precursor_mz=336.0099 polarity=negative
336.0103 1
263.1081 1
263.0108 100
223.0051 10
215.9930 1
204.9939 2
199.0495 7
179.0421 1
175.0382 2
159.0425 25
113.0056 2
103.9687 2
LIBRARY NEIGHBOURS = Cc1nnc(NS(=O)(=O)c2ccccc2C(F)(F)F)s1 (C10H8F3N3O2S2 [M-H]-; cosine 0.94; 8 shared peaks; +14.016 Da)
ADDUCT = [M-H]-
FORMULA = C11H10F3N3O2S2
GROUPS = sulfonamide; benzene ring; trifluoromethyl
NAME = 2-methyl-N-(5-methyl-1,3,4-thiadiazol-2-yl)-5-(trifluoromethyl)benzene-1-sulfonamide
SMILES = Cc1ccc(C(F)(F)F)cc1S(=O)(=O)Nc1nnc(C)s1
INSTRUMENT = Bruker timsTOF Pro 2
COLLISION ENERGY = 40 eV
CCS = 164.9
